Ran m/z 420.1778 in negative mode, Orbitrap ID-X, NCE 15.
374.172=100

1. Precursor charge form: [M+HCOO]-
2. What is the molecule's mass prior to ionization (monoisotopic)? 375.1794
3. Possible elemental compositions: C19H25N3O5 (+0.5 ppm), C14H28F3N3O3S (-2.0 ppm), C16H29ClF3NO3 (+2.1 ppm), C12H22FN9O4 (+4.6 ppm); 34 CHNOPSFCl formulas within 5 ppm
4. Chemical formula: C19H25N3O5
5. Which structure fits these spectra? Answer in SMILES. COc1cccc(C(=O)NCC(=O)NC2CCC(=O)NC2C2CCCO2)c1
